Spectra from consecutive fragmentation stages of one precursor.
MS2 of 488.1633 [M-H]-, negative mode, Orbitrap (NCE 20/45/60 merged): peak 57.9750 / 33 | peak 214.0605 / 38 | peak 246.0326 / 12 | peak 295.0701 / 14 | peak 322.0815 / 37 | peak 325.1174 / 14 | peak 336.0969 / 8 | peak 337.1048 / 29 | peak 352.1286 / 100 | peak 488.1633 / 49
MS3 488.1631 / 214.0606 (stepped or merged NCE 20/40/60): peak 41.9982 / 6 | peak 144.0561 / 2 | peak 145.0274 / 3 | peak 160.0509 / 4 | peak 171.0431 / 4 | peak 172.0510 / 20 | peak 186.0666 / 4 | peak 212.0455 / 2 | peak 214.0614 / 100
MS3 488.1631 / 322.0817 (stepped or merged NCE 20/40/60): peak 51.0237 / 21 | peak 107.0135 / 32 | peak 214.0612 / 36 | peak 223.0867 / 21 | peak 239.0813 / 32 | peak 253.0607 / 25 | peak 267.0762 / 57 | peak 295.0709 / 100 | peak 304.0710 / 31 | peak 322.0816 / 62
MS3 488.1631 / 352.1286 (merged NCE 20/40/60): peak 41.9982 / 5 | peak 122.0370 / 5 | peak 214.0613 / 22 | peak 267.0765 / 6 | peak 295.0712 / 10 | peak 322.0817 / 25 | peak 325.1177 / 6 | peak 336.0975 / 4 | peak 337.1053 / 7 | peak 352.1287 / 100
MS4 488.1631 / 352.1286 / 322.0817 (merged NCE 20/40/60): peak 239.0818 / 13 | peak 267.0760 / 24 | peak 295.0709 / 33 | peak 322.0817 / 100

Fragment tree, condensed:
C27H26N3O4S-, minus C16H18O2S gives C11H8N3O2-
C27H26N3O4S-, minus C10H14S gives C17H12N3O4-
C27H26N3O4S-, minus C8H8S gives C19H18N3O4-, minus C2H6 gives C17H12N3O4-
formula	C27H27N3O4S
smiles	COc1ccc(C2C3=C(CCCC3=O)Nc3[nH]c(SCc4ccc(C)cc4)nc(=O)c32)cc1OC
